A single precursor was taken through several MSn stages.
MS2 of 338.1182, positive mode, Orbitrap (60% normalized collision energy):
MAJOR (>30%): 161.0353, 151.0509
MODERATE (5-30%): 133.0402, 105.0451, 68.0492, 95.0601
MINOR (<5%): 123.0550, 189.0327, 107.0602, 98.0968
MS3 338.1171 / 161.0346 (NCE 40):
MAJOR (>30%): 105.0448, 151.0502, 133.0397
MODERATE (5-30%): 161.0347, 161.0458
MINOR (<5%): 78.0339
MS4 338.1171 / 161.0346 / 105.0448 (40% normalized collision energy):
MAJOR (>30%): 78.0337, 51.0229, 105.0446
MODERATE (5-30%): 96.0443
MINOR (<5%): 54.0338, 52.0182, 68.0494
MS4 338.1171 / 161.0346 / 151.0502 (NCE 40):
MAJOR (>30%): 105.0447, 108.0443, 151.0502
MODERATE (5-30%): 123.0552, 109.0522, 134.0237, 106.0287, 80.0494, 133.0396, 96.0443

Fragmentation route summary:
C15H20N3O4S+, minus C7H15NO2S gives C8H5N2O2+, minus C2O2 gives C6H5N2+
ADDUCT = [M+H]+
FORMULA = C15H19N3O4S
SMILES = CS(=O)(=O)C1CCCN(C(=O)c2ccc3[nH]c(=O)[nH]c3c2)CC1
